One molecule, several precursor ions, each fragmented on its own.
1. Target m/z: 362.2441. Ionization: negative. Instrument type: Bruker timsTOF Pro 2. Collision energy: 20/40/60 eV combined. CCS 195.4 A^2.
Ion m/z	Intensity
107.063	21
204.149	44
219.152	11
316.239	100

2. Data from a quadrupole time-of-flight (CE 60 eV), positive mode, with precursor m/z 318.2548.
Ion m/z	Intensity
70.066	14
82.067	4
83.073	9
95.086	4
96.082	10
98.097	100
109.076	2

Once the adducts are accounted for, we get 317.2459 from 362.2441 as [M+HCOO]-, 317.2475 from 318.2548 as [M+H]+.
formula: C19H31N3O
fragments: from the [M+H]+ precursor, 98.097 C6H12N+; 96.082 C6H10N+; 83.073 C5H9N+; 82.067 C5H8N+; 70.066 C4H8N+
smiles: CC(C)C(C)CC(=O)Nc1ccccc1NC1CCN(C)CC1
